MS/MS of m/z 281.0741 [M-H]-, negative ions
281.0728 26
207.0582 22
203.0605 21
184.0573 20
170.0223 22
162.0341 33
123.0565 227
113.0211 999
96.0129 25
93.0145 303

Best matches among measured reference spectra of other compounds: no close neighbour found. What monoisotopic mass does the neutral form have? 282.0816. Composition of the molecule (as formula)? C13H12F2N2O3. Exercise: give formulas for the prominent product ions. 123.0565 C6H7N2O-; 113.0211 C6H3F2-; 93.0145 C6H2F-. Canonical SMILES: N(CC)(C(=O)c1ccc(F)cc1F)C1CC(=O)NC1=O. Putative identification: N-(2,5-dioxopyrrolidin-3-yl)-N-ethyl-2,4-difluorobenzamide. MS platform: Bruker timsTOF Pro 2. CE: 40 eV. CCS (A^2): 160.8.
